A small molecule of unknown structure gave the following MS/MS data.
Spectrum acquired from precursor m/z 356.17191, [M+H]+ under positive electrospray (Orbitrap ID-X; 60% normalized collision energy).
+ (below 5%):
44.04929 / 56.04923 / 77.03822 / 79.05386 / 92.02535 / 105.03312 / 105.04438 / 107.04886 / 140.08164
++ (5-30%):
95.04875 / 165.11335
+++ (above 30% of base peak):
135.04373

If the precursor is [M+H]+, then M = 356.17191 - 1.0073 = 355.1646 Da.
Accurate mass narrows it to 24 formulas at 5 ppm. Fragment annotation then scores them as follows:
C18H21N5O3 +0.5 ppm, 100%
C15H22FN5O4 -2.7 ppm, 100%
C13H22ClN9O +3.0 ppm, 100%
C12H22N9O2P +3.5 ppm, 100%
C16H26N3O4P -4.1 ppm, 96%
Tied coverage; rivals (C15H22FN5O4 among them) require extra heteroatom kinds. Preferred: C18H21N5O3, +0.5 ppm, RDBE 11.
Breaking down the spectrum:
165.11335 C8H13N4+, loss of C10H9NO3
135.04373 C8H7O2+, loss of C10H15N5O; methylenedioxybenzyl or methoxybenzoyl
95.04875 C6H7O+, loss of C12H15N5O2
79.05386 C6H7+, loss of C12H15N5O3
77.03822 C6H5+, loss of C12H17N5O3; phenyl
Annotation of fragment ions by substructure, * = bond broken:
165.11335 *N1CCn2c(nnc2C2CC2)C1
135.04373 *C(=O)c1ccccc1OC
95.04875 *Oc1ccccc1*
79.05386 *c1ccccc1*
Spectrum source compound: COc1ccccc1C(=O)NCC(=O)N1CCn2c(nnc2C2CC2)C1, C18H21N5O3.
